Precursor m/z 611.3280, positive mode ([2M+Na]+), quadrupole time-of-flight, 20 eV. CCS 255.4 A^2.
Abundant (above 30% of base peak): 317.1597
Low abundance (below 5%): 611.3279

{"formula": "C14H22N4O3", "rdbe": "6"}
